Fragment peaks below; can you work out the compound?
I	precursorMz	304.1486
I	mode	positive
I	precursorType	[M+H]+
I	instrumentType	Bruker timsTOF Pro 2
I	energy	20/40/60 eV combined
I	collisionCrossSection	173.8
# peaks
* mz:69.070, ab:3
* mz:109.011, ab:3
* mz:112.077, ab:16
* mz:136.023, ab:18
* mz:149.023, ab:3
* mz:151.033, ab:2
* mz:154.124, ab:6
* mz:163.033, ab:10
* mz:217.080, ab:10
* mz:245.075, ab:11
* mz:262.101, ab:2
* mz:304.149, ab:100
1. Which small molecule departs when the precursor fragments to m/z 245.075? C3H9N
2. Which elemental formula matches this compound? C16H21N3OS
3. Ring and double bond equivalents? 8
4. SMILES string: C1(C(=O)NC(C)C)CCN(c2snc3ccccc23)CC1
